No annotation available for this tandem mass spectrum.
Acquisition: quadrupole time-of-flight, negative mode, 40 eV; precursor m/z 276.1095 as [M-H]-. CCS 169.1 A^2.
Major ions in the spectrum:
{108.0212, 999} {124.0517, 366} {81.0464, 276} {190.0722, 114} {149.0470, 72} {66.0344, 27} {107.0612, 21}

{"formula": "C12H15N5O3", "smiles": "Cc1cc(C(=O)Nc2ccn(C(C)(C)C(=O)O)n2)n[nH]1"}
